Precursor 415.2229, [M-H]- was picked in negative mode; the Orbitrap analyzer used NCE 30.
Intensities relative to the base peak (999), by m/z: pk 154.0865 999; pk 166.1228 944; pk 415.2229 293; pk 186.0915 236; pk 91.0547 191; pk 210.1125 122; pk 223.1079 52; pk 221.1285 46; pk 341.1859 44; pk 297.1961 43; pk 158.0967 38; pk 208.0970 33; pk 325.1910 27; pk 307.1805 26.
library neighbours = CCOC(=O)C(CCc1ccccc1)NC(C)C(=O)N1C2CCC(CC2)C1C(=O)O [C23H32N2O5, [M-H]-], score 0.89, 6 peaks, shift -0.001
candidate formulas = C16H35ClF2N6S (+0.3 ppm), C23H32N2O5 (-2.3 ppm), C29H30F2 (-3.3 ppm); 41 CHNOPSFCl formulas within 5 ppm
formula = C23H32N2O5
precursor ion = C23H31N2O5-
fragments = 186.0915 C12H12NO-, 166.1228 C10H16NO-, 154.0865 C8H12NO2-
class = Amino acids, peptides, and analogues
smiles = CCOC(=O)C(CCc1ccccc1)NC(C)C(=O)N1C(C(=O)O)CC2CCCC21
name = Ramipril (Altace)
